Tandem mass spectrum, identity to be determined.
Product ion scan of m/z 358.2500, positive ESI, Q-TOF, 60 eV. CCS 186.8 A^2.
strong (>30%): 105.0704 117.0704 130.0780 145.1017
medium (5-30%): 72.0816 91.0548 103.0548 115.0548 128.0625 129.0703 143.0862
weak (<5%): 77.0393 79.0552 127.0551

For [M+H]+ the neutral molecule weighs 358.2500 - 1.0073 = 357.2427.
21 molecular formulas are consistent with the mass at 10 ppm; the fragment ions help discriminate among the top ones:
C21H31N3O2 +3.1 ppm, 99%
C16H29F2N7 -7.1 ppm, 84%
C26H31N -8.2 ppm, 99%
Fragment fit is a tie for C21H31N3O2 and C26H31N. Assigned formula C21H31N3O2 (+3.1 ppm, RDBE 8).
Sub-formulas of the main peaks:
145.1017 C11H13+, loss of C10H19N3O2
130.0780 C10H10+, loss of C11H22N3O2
117.0704 C9H9+, loss of C12H23N3O2
105.0704 C8H9+, loss of C13H23N3O2
72.0816 C4H10N+, loss of C17H22N2O2; valine immonium
Output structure Cc1ccccc1C1CC(N(C(=O)CNC(=O)C(N)C(C)C)C2CC2)C1, formula C21H31N3O2.
